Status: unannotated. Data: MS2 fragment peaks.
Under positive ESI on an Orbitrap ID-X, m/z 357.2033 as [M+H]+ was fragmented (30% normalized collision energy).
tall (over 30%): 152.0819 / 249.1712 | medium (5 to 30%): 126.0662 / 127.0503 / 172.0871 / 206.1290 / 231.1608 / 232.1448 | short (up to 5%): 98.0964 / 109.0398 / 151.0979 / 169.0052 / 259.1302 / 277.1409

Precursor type [M+H]+; M(neutral) = 357.2033 - 1.0073 = 356.1960 Da.
Accurate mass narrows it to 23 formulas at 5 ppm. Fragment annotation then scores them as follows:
C18H24N6O2 -0.1 ppm, 98%
C13H25ClN10 +2.3 ppm, 89%
C12H30Cl2N8 -2.9 ppm, 82%
C15H25FN6O3 -3.4 ppm, 95%
C16H29N4O3P -4.8 ppm, 96%
Rather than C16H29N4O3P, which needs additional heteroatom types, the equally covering C18H24N6O2 is selected (-0.1 ppm, RDBE 10).
Reading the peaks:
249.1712 C13H21N4O+, loss of C5H4N2O
232.1448 C13H18N3O+, loss of C5H7N3O
231.1608 C13H19N4+, loss of C5H6N2O2
206.1290 C11H16N3O+, loss of C7H9N3O
172.0871 C10H10N3+, loss of C8H15N3O2
152.0819 C7H10N3O+, loss of C11H15N3O
151.0979 C7H11N4+, loss of C11H14N2O2
126.0662 C5H8N3O+, loss of C13H17N3O
109.0398 C5H5N2O+, loss of C13H20N4O
The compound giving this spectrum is (4aR,8aR)-1,4-bis(4-methyl-1H-pyrazole-3-carbonyl)-decahydroquinoxaline, C18H24N6O2, SMILES Cc1cn[nH]c1C(=O)N1CCN(C(=O)c2[nH]ncc2C)C2CCCCC21.
